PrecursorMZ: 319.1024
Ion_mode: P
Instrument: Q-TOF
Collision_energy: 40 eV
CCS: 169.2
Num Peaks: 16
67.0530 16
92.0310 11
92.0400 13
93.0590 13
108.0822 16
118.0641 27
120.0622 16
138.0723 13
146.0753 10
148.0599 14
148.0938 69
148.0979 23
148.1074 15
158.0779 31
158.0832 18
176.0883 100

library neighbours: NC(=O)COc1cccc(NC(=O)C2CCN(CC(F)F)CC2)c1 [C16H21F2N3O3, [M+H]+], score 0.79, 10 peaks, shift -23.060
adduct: [M+H]+
candidate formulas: C9H23ClN4O2S2 (+0.1 ppm), C9H15ClN8O3 (-1.4 ppm), C14H17ClF2N2O2 (+1.5 ppm); 64 CHNOPSFCl formulas within 10 ppm
formula: C14H17ClF2N2O2
fragments: 176.0883 C8H12F2NO+, 158.0779 C8H10F2N+, 148.0938 C7H12F2N+, 118.0641 C8H8N+, 67.0530 C5H7+
groups: amide, phenol, tertiary amine, benzene ring, piperidine, aryl chloride
smiles: O=C(Nc1cccc(Cl)c1O)C1CCN(CC(F)F)CC1
